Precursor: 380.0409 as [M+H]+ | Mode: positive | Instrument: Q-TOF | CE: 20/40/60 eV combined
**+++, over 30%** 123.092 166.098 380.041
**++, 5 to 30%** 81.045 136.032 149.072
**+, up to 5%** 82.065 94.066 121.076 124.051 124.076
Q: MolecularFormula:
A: C16H15BrFN3O2
Q: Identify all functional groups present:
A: amide; benzene ring; pyrazole; aryl fluoride; aryl bromide
Q: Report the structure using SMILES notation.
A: O=C(NC1COc2cc(F)c(Br)cc21)c1cnn2c1CCCC2
